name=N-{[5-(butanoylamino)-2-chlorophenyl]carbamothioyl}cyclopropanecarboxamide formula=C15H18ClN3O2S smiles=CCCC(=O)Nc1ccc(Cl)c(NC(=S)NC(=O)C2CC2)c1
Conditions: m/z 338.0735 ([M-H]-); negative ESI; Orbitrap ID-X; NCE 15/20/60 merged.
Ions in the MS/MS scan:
**moderate (5 to 30%)** 109.0401 / 191.9960 / 236.0585 / 304.0852 / 338.0730 [C15H17ClN3O2S-]
**major (over 30%)** 57.9751 [CNS-] / 182.9779 [C7H4ClN2S-] / 253.0201 [C11H10ClN2OS-]
